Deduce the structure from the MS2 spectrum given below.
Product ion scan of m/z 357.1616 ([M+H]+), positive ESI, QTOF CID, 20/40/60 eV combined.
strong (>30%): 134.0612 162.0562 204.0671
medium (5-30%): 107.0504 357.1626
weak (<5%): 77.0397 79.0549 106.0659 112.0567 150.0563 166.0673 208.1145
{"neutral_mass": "356.1536", "precursor_ion": "C20H22FN2O3+", "fragments": "204.0671 C11H10NO3+, 166.0673 C9H9FNO+", "formula": "C20H21FN2O3", "rdbe": "11", "groups": "amide, lactam, benzene ring, aryl fluoride", "smiles": "O=C(CCN1C(=O)COc2ccccc21)N(c1ccc(F)cc1)C(C)C"}
